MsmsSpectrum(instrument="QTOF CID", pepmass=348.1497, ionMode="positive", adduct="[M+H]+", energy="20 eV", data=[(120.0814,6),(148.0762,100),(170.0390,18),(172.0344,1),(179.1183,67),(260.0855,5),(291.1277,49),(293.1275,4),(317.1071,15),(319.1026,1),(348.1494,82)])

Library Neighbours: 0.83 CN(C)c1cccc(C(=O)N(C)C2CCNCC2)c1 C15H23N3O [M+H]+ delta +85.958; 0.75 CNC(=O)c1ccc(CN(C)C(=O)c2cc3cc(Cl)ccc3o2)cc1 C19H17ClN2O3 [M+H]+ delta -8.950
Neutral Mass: 347.1416
Formula: C16H21N5O2S
Fragments: 291.1277 C14H19N4OS+, 179.1183 C10H15N2O+, 148.0762 C9H10NO+
Smiles: CNC(=O)c1ccc(CN(C)C(=O)Nc2nnc(C(C)C)s2)cc1
